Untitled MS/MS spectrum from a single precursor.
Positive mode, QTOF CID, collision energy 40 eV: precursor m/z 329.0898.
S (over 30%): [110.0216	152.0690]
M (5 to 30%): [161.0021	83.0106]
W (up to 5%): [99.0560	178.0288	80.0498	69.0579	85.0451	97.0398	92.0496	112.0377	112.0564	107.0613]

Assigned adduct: [M+H]+. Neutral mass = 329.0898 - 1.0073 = 328.0825 Da.
Taking C10H15F3N4O3S from the 84 candidates at 10 ppm (+2.5 ppm error, RDBE 4).
What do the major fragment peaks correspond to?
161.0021 C4H5N2O3S+, loss of C6H11F3N2
152.0690 C6H9F3N+, loss of C4H7N3O3S
110.0216 C3H3F3N+, loss of C7H13N3O3S
99.0560 C4H7N2O+, loss of C6H9F3N2O2S
83.0106 C2H2F3+, loss of C8H14N4O3S
The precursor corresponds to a C10H15F3N4O3S species with structure Cc1onc(N)c1S(=O)(=O)NC1CC(NCC(F)(F)F)C1.
